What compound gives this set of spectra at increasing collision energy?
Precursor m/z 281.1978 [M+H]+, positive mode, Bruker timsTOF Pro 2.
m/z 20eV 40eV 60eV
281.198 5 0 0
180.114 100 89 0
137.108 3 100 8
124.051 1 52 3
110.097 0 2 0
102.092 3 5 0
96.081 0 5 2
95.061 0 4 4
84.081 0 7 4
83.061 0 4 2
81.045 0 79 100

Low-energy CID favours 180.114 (C9H14N3O+), whereas high-energy CID favours 81.045 (C4H5N2+).
Question: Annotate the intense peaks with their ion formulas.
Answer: 180.114 C9H14N3O+; 137.108 C8H13N2+; 124.051 C5H6N3O+; 81.045 C4H5N2+
Question: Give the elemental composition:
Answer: C14H24N4O2
Question: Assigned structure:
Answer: CC(C)Cn1ccnc1CNC(=O)N1CCCC(O)C1
